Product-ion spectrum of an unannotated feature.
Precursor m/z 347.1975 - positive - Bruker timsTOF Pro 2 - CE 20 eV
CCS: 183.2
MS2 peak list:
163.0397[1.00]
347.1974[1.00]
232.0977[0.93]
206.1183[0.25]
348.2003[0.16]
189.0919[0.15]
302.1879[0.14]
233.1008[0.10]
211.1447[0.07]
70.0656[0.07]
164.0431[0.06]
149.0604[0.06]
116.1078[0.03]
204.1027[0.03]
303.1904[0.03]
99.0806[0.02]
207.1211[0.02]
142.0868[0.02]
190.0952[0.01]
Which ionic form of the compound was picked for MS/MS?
[M+H]+
Theoretical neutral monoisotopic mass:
346.1893
Fragment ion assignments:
232.0977 C13H14NO3+, 206.1183 C12H16NO2+, 189.0919 C12H13O2+
What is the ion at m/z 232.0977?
C13H14NO3+
Neutral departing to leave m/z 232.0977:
C6H13NO
Which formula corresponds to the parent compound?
C19H26N2O4
2D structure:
O=C(NCC1CCOCC1)N1CCCC1c1cccc2c1OCCO2
